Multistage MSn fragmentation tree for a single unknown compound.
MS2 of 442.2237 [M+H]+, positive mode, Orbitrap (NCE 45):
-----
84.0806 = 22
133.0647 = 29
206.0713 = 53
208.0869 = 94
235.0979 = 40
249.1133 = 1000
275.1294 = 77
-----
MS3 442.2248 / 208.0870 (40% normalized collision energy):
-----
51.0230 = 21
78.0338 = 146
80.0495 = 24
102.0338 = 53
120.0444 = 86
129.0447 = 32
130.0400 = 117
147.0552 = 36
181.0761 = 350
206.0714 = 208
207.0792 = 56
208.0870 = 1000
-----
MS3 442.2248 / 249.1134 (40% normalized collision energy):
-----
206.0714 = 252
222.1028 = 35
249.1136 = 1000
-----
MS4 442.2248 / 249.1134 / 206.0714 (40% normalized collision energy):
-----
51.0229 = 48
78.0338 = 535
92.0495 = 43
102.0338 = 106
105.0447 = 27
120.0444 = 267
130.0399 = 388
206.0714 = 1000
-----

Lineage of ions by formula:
C26H28N5O2+, minus C13H18N2O2 gives C13H10N3+
C26H28N5O2+, minus C11H15NO2 gives C15H13N4+, minus C2H5N gives C13H8N3+
Which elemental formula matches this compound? C26H27N5O2. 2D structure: OC(COc1ccccc1)CN1CCN(c2nc(-c3cccnc3)nc3ccccc23)CC1.
